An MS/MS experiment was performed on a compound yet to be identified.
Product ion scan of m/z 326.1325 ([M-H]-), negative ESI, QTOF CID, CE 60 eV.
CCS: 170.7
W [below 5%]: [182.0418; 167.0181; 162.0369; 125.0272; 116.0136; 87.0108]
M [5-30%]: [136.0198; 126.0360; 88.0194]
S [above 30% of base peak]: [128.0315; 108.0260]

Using [M-H]-, the arithmetic 326.1325 + 1.0073 gives 327.1398 Da for M.
Formula: C15H19F2N3O3, +1.0 ppm, RDBE 7 (one of 42 candidates at 10 ppm).
Breaking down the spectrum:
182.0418 C9H6F2NO-, loss of C6H12N2O2
136.0198 C7H3FNO-, loss of C8H15FN2O2
128.0315 C6H4F2N-, loss of C9H14N2O3
108.0260 C6H3FN-, loss of C9H15FN2O3
88.0194 C6H2N-, loss of C9H16F2N2O3
Bond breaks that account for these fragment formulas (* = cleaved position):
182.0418 *C(C)C(=O)Nc1cc(F)ccc1F
128.0315 *Nc1cc(F)ccc1F
It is 1-{1-[(2,5-difluorophenyl)carbamoyl]ethyl}-3-hydroxypiperidine-3-carboxamide, C15H19F2N3O3; SMILES string O=C(N)C1(O)CCCN(C(C)C(=O)Nc2cc(F)ccc2F)C1.
